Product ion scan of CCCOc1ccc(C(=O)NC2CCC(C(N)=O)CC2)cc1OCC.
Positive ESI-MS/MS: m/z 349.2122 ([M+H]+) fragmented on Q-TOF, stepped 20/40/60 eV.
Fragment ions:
m/z 83.0858   29; 111.0450   37; 126.0922   100; 165.0551   39; 207.1023   68; 224.1285   32; 304.1909   30; 349.2125   100.
CCS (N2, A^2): 198.1
